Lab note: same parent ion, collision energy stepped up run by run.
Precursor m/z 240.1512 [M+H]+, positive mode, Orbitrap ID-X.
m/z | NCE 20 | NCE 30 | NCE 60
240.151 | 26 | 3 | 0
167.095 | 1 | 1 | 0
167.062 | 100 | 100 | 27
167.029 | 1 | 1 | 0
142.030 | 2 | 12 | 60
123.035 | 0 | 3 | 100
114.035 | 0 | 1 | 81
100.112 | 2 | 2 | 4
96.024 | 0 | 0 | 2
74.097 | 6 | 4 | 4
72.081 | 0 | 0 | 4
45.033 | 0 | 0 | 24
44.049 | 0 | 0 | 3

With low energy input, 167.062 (C8H8FN2O+) is the prominent product ion; with high energy input, 123.035 (C6H4FN2+) is.
{"fragments": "167.062 C8H8FN2O+, 123.035 C6H4FN2+", "formula": "C12H18FN3O", "smiles": "CCN(CC)CCNC(=O)c1ccc(F)cn1", "name": "Melanin probe-1"}
